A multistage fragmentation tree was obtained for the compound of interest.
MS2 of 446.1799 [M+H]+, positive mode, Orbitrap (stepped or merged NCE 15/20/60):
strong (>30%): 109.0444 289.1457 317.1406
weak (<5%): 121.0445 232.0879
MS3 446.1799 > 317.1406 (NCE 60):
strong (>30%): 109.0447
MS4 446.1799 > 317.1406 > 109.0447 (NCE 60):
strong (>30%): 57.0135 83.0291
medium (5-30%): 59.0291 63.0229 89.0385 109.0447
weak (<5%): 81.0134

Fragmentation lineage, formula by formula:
C22H23F3N5O2+ -(C6H5F2N)-> C16H18FN4O2+ -(C9H12N4O2)-> C7H6F+
- Top-ranked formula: C22H22F3N5O2
- Any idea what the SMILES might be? CCc1c(C(=O)N(CC)CC(=O)Nc2c(F)cccc2F)nnn1Cc1ccc(F)cc1
